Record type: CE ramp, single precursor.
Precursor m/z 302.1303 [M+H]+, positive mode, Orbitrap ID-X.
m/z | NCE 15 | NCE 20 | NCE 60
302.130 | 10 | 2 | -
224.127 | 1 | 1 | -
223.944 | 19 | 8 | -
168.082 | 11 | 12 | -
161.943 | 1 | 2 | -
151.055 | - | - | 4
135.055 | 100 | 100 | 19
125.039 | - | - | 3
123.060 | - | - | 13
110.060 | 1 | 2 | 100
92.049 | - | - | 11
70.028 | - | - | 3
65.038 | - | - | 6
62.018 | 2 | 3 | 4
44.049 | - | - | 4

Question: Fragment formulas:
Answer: 168.082 C9H11FNO+; 135.055 C7H7N2O+; 123.060 C8H8F+; 92.049 C6H6N+
Question: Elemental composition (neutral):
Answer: C16H16FN3O2
Question: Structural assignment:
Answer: O=C(NCc1ccccn1)N1CCOc2cccc(F)c2C1
